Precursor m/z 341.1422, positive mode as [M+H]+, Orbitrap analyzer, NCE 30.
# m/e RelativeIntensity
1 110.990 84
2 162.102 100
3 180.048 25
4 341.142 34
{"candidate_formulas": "C10H24N6O3S2 (-0.6 ppm), C15H26F2O2S2 (+2.0 ppm), C18H20N4OS (-2.5 ppm), C19H21N2O2P (+2.5 ppm), C9H19F2N8O2P (+3.7 ppm); 31 CHNOPSFCl formulas within 5 ppm", "formula": "C18H20N4OS", "precursor_ion": "C18H21N4OS+", "fragments": "180.048 C9H10NOS+, 162.102 C9H12N3+, 110.990 C5H3OS+", "groups": "amide; pyridine; pyrrolidine; thiophene; imidazole", "name": "3-{2-PROPYL-3H-IMIDAZO[4,5-B]PYRIDIN-3-YL}-1-(THIOPHENE-3-CARBONYL)PYRROLIDINE", "smiles": "CCCc1nc2cccnc2n1C1CCN(C(=O)c2ccsc2)C1"}
